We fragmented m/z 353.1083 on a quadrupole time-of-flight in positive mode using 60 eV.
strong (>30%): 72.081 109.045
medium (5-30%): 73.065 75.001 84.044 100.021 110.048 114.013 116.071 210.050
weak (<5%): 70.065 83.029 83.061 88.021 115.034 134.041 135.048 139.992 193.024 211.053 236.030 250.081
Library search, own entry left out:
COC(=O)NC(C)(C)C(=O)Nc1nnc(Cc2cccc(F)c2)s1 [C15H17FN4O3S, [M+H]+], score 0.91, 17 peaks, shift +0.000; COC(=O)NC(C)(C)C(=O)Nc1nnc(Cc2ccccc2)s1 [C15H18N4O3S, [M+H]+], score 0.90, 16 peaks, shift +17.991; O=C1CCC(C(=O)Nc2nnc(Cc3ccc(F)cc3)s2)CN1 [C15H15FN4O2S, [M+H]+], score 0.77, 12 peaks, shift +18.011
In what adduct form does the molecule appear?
[M+H]+
Formulas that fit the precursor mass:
C15H17FN4O3S (+1.4 ppm), C10H12F4N8O2 (-2.6 ppm), C13H22ClF4O2P (+8.0 ppm); 108 CHNOPSFCl formulas within 10 ppm
Which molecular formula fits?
C15H17FN4O3S
Peak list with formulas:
116.071 C5H10NO2+; 114.013 C3H4N3S+; 109.045 C7H6F+; 84.044 C4H6NO+; 72.081 C4H10N+
Propose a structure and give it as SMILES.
C(=O)(NC(C)(C)C(=O)Nc1nnc(Cc2ccc(F)cc2)s1)OC
